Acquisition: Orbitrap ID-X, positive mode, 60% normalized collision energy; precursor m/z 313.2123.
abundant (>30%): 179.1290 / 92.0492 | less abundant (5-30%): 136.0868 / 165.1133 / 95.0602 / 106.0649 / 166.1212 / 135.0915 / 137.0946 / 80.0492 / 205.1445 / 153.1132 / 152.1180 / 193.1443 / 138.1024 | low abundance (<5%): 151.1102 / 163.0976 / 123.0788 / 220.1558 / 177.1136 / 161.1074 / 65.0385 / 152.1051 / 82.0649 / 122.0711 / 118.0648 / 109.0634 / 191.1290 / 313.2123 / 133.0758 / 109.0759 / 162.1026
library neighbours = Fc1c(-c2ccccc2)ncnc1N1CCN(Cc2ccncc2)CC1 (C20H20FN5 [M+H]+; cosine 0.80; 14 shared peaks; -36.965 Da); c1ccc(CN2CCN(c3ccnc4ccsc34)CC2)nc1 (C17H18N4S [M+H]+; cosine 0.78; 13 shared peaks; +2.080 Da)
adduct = [M+H]+
neutral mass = 312.2062
formula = C17H24N6
smiles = Cc1cc(N2CCN(Cc3ccncc3)CC2)nc(N(C)C)n1
name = N,N,4-trimethyl-6-{4-[(pyridin-4-yl)methyl]piperazin-1-yl}pyrimidin-2-amine
